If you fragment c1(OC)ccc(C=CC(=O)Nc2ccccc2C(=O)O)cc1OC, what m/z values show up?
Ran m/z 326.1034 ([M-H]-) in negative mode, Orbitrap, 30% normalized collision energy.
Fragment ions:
tall (above 30% of base peak):
144.045 [C9H6NO-]	266.081 [C16H12NO3-]	282.113 [C17H16NO3-]
medium (5-30%):
92.050 [C6H6N-]	238.087 [C15H12NO2-]	239.094	251.058 [C15H9NO3-]	252.066 [C15H10NO3-]	254.118 [C16H16NO2-]	267.089 [C16H13NO3-]	326.102 [C18H16NO5-]
short (below 5%):
41.998 [CNO-]
